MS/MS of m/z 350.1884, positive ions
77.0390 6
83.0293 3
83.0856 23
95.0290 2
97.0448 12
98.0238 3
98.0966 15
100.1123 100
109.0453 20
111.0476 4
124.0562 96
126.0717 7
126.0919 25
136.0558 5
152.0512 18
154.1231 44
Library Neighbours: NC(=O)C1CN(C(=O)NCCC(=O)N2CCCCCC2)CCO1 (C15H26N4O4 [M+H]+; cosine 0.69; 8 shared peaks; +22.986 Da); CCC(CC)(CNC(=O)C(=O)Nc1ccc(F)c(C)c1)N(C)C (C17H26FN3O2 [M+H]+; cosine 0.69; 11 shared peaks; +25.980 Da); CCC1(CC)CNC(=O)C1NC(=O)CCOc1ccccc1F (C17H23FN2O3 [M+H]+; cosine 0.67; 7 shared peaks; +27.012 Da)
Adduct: [M+H]+
Candidate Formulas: C18H24FN3O3 (+2.7 ppm), C26H23N (-5.5 ppm), C13H22F3N7O (-7.6 ppm), C18H27ClF3N (+7.8 ppm); 39 CHNOPSFCl formulas within 10 ppm
Formula: C18H24FN3O3
Fragments: 154.1231 C9H16NO+, 126.0919 C7H12NO+, 124.0562 C7H7FN+, 100.1123 C6H14N+, 83.0856 C6H11+
Rdbe: 8
Smiles: Cc1ccc(NC(=O)C(=O)NCCC(=O)N2CCCCC2C)cc1F
Instrument: Bruker timsTOF Pro 2
Collision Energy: 60 eV
